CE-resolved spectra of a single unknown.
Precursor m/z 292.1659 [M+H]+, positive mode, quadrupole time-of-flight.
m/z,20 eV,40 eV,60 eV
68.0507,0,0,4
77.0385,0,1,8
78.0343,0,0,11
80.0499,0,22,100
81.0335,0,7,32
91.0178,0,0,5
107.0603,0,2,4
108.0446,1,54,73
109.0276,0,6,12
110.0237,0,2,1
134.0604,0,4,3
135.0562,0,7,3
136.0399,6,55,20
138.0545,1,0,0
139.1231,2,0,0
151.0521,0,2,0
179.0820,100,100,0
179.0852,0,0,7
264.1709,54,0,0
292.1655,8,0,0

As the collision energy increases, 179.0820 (C9H11N2O2+) gives way to 80.0499 (C5H6N+) as the dominant ion.
fragments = 264.1709 C14H22N3O2+; 179.0820 C9H11N2O2+; 136.0399 C7H6NO2+; 108.0446 C6H6NO+; 81.0335 C5H5O+; 80.0499 C5H6N+; 78.0343 C5H4N+
formula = C15H21N3O3
smiles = CC(C)CC1C(=O)NCCN1C(=O)c1ocnc1C1CC1
